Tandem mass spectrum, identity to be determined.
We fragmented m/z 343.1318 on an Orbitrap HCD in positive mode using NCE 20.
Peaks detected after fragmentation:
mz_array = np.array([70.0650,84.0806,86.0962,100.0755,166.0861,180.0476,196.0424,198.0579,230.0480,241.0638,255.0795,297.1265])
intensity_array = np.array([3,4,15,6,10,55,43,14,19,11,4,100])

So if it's [M+H]+, the molecule itself is 343.1318 - 1.0073 = 342.1245 Da.
5 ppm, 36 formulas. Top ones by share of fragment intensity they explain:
C17H19N4O2P -0.1 ppm, 61%
C9H20F5N4O2P +0.4 ppm, 57%
C15H22N2O5S -1.2 ppm, 100%
C13H16F2N6O3 -2.0 ppm, 81%
C15H22N2O5S was retained as the molecular formula: -1.2 ppm, RDBE 6, best fragment agreement.
MS2 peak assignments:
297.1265 C14H21N2O3S+, loss of formic acid (or H2O + CO) (CH2O2)
255.0795 C11H15N2O3S+, loss of C4H8O2
241.0638 C10H13N2O3S+, loss of C5H10O2
230.0480 C9H12NO4S+, loss of C6H11NO
198.0579 C9H12NO2S+, loss of C6H11NO3
196.0424 C9H10NO2S+, loss of C6H13NO3
100.0755 C5H10NO+, loss of C10H13NO4S
86.0962 C5H12N+, loss of C10H11NO5S; leucine/isoleucine immonium
84.0806 C5H10N+, loss of C10H13NO5S
Cleavage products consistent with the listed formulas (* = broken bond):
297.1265 *C(CC(C)C)NS(=O)(=O)c1ccc(C)c(NC(C)=O)c1
255.0795 *CC(*)NS(=O)(=O)c1ccc(C)c(NC(C)=O)c1
241.0638 *C(*)NS(=O)(=O)c1ccc(C)c(NC(C)=O)c1
230.0480 *c1cc(S(=O)(=O)NC(*)C(=O)O)ccc1C
Output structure CC(=O)Nc1cc(S(=O)(=O)NC(CC(C)C)C(=O)O)ccc1C, formula C15H22N2O5S.
Configuration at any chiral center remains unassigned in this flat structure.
